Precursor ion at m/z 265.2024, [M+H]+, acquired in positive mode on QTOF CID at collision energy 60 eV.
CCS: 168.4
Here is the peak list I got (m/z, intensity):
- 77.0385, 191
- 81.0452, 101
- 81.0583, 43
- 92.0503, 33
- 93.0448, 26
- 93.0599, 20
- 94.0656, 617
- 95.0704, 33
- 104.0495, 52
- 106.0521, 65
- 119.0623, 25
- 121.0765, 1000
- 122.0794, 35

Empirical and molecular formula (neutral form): C14H24N4O. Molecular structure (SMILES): CC(C)CC(CN)C(=O)NC1CCc2[nH]ncc2C1.
